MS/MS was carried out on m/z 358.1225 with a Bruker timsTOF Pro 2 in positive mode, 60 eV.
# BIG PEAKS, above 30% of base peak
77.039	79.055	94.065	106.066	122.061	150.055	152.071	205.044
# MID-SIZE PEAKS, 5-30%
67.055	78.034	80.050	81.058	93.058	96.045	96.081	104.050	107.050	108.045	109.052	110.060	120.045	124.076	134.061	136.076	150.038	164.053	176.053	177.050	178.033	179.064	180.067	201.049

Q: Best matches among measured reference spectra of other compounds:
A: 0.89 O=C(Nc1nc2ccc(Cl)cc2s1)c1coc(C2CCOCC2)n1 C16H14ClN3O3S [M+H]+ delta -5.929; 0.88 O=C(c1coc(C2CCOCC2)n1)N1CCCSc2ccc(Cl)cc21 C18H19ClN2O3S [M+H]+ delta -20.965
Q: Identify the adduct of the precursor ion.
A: [M+H]+
Q: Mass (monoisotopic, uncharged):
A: 357.1147
Q: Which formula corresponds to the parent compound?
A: C18H19N3O3S
Q: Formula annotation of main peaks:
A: 150.055 C8H8NO2+, 122.061 C7H8NO+, 106.066 C7H8N+, 94.065 C6H8N+, 77.039 C6H5+
Q: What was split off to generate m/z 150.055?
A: C10H12N2OS
Q: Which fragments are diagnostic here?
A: 77.039 = phenyl
Q: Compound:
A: N-(4,6-dimethyl-1,3-benzothiazol-2-yl)-2-(oxan-4-yl)-1,3-oxazole-4-carboxamide
Q: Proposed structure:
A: Cc1cc(C)c2nc(NC(=O)c3coc(C4CCOCC4)n3)sc2c1
